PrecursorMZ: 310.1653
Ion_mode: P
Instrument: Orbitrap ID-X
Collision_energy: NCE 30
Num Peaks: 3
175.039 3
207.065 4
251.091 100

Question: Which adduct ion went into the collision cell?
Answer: [M]+
Question: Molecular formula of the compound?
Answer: C16H24NO5+
Question: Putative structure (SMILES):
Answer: COc1cc(C=CC(=O)OCC[N+](C)(C)C)cc(OC)c1O
Question: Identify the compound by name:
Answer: sinapine iodide
